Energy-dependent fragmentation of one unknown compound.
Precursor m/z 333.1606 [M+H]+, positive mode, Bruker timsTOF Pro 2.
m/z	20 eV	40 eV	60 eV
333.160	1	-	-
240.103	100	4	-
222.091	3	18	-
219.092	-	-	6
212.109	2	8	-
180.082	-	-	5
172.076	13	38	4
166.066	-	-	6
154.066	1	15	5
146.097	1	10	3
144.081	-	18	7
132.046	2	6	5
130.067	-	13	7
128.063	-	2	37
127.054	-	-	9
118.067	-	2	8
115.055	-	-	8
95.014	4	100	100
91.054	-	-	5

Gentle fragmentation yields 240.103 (C15H14NO2+) as the main ion, while stronger fragmentation makes 95.014 (C5H3O2+) the main ion.
{"fragments": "240.103 C15H14NO2+, 222.091 C15H12NO+, 172.076 C11H10NO+, 154.066 C11H8N+, 144.081 C10H10N+, 130.067 C9H8N+, 128.063 C10H8+, 95.014 C5H3O2+", "formula": "C21H20N2O2", "smiles": "CC1CC(N(C(=O)c2ccco2)c2ccccc2)c2ccccc2N1"}
